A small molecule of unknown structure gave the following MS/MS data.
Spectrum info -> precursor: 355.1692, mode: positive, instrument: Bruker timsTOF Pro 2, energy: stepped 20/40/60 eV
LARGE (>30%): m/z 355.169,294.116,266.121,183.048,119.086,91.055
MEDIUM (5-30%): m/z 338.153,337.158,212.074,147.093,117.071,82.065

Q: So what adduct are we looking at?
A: [M+H]+
Q: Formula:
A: C17H26N2O4S
Q: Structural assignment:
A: CC(C)c1ccc(S(=O)(=O)N2CCC(C(=O)NCCO)CC2)cc1
